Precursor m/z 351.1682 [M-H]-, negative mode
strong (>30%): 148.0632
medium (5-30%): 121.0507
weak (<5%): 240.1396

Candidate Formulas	C15H30FN2O2PS (+1.5 ppm), C17H20N8O (-1.5 ppm), C12H20N10O3 (+9.9 ppm); 49 CHNOPSFCl formulas within 10 ppm
Formula	C17H20N8O
Fragments	148.0632 C6H6N5-; 121.0507 C5H5N4-
Smiles	Cn1nccc1C1C(Nc2ncnc3c2cnn3C)CC(=O)N1C1CC1
Instrument	Bruker timsTOF Pro 2
Collision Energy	40 eV
Ccs	204.4
